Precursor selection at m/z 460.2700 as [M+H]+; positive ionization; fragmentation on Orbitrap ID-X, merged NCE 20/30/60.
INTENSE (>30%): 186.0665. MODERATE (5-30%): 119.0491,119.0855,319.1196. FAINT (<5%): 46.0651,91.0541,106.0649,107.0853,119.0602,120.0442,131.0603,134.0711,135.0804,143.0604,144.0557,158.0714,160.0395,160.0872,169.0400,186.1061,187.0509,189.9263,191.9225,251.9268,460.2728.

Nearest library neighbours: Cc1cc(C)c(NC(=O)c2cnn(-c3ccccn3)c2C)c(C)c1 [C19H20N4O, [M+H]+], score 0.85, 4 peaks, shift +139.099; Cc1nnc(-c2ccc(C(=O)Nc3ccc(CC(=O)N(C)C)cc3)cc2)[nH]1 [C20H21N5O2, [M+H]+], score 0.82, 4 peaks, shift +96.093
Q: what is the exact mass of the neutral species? 459.2634
Which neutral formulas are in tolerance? C27H33N5O2 (-1.5 ppm), C20H38F4N3O2P (-2.3 ppm), C21H38ClF4N3O (-2.7 ppm), C20H38N5O5P (+3.6 ppm), C25H32F3N5 (+3.8 ppm); 45 CHNOPSFCl formulas within 5 ppm
Which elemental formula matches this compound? C27H33N5O2
Interpreted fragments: 319.1196 C18H15N4O2+; 186.0665 C10H8N3O+; 119.0491 C8H7O+
Q: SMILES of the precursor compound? Nc1c(C(=O)NCc2ccc(C(=O)NCCCC3CCCCC3)cc2)cnn1-c1ccccc1
